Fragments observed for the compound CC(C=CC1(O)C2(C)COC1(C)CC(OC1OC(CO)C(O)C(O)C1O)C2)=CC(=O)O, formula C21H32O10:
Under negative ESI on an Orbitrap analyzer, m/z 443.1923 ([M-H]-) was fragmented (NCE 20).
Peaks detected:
m/e = 57.034; 59.013; 89.024; 99.045; 101.024; 119.035; 125.024; 281.102; 299.112; 341.122; 443.191
Abund = 4; 4; 3; 10; 7; 2; 4; 4; 5; 3; 100
ann = C3H5O-; C2H3O2-; C3H5O3-; C5H7O2-; C4H5O3-; C4H7O4-; C6H5O3-; C14H17O6-; C14H19O7-; C16H21O8-; C21H31O10-
